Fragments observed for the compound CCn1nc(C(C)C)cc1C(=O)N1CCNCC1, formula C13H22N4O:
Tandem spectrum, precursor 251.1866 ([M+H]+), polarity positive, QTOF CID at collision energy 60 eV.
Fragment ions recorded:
137.0720 / 1000 C7H9N2O+; 136.0878 / 35 C7H10N3+; 122.0484 / 415 C6H6N2O+; 121.0407 / 21 C6H5N2O+; 95.0245 / 57; 94.0533 / 348 C5H6N2+
CCS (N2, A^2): 162.7
